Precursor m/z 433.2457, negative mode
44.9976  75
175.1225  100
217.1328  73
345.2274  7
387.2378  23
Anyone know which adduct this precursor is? [M+HCOO]-. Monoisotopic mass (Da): 388.2474. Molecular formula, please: C21H32N4O3. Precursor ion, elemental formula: C22H33N4O5-. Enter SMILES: CC(=O)Nc1ccc(C(=O)NCCCN2CCOCC2)c(N2CCCCC2)c1. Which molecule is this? 4-ACETAMIDO-N-[3-(MORPHOLIN-4-YL)PROPYL]-2-(PIPERIDIN-1-YL)BENZAMIDE. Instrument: Orbitrap ID-X. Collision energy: 60% (normalized).
